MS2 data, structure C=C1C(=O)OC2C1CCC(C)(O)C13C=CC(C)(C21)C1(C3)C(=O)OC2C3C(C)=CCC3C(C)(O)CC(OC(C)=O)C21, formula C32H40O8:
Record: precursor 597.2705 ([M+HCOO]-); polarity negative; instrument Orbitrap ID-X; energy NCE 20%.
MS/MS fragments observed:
44.9976	100% <CHO2->
597.2697	15%
227.1069	12% <C15H15O2->
351.1430	7%
